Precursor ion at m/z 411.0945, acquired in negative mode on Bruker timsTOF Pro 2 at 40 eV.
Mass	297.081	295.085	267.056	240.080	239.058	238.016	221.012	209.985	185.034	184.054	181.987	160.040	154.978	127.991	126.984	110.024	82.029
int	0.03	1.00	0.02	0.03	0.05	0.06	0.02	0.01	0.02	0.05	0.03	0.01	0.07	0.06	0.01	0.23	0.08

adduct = [M+HCOO]-
neutral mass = 366.0958
precursor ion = C16H19ClF3N2O5-
fragments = 295.085 C14H16ClN2O3-; 110.024 C5H4NO2-; 82.029 C4H4NO-
formula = C15H18ClF3N2O3
smiles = C1CN(C(=O)c2cnc(OCC(C)C)c(Cl)c2)CC1(O)C(F)(F)F
